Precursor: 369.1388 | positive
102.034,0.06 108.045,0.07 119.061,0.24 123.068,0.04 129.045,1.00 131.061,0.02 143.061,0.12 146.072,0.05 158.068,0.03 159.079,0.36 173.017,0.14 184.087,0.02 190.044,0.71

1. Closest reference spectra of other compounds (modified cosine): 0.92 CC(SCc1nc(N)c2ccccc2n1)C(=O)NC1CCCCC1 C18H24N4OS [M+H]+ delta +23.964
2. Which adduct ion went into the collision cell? [M+H]+
3. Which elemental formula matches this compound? C19H20N4O2S
4. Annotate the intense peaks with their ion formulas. 190.044 C9H8N3S+; 173.017 C9H5N2S+; 129.045 C8H5N2+
5. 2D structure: COc1ccc(NC(=O)C(C)SCc2nc(N)c3ccccc3n2)cc1
6. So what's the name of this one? 2-{[(4-aminoquinazolin-2-yl)methyl]sulfanyl}-N-(4-methoxyphenyl)propanamide
7. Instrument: Bruker timsTOF Pro 2
8. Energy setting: 60 eV
9. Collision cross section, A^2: 188.0
